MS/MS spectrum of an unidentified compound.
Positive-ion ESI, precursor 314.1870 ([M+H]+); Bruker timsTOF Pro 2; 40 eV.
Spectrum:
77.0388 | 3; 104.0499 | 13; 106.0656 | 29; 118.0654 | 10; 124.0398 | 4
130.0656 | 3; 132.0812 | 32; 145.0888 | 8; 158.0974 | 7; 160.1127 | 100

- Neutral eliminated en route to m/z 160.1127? C7H10N2O2
- Diagnostic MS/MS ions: 77.0388 = phenyl
- Molecular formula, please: C18H23N3O2
- What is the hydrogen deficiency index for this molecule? 9
- Annotated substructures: amide; aniline nitrogen; benzene ring; piperidine
- Proposed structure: c1(C)oc(C)nc1C(=O)N(C)C1CCN(c2ccccc2)CC1
- Identify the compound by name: N,2,5-trimethyl-N-(1-phenylpiperidin-4-yl)-1,3-oxazole-4-carboxamide
